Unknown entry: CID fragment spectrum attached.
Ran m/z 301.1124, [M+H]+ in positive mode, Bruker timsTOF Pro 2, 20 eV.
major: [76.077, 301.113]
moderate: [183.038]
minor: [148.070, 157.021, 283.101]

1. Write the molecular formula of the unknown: C14H18ClFN2O2
2. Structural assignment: CN(CCO)C(=O)NC1CC(c2ccc(F)c(Cl)c2)C1
